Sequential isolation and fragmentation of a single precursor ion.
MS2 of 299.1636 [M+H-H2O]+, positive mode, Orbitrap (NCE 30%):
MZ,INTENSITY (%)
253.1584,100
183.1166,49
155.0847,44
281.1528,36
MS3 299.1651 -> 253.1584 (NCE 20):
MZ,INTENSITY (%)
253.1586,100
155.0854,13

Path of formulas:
C19H23O3+ -(CH2O2)-> C18H21O+
Which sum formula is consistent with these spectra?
C19H24O4
What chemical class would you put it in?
Carboxylic acids and derivatives / Dicarboxylic acids and derivatives
Assigned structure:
C=CC1(C)C=C2C(=O)OC(=O)C3=C(CCCC3(C)C)C2(O)CC1
